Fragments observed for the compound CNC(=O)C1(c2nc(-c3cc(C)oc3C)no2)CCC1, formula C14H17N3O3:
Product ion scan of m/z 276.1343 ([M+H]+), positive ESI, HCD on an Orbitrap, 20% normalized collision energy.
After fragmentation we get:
(96.0806 : 5) C6H10N+;(112.0755 : 100) C6H10NO+;(137.0710 : 4) C7H9N2O+;(140.0706 : 15);(158.0812 : 25)
